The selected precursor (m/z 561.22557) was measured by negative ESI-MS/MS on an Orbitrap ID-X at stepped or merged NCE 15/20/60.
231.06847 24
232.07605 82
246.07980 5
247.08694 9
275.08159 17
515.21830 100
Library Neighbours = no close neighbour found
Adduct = [M+HCOO]-
Neutral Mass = 516.2274
Candidate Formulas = C31H28N6O2 (0.0 ppm), C16H38ClN10O3PS (-0.3 ppm), C23H42Cl2O8 (+3.3 ppm), C32H37O2PS (+4.2 ppm), C17H34ClF5N6O4 (+4.5 ppm); 162 CHNOPSFCl formulas within 5 ppm
Formula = C31H28N6O2
Fragments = 515.21830 C31H27N6O2-; 275.08159 C17H11N2O2-; 247.08694 C16H11N2O-; 232.07605 C16H10NO-
Neutral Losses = CH2O2 (formic acid from the adduct) to 515.21830
Rdbe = 21
Smiles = O=C1NC(c2c(CNCc3ccc4ccn(Cc5cn(C)cn5)c4c3)[nH]c3ccccc23)c2cc(O)ccc21
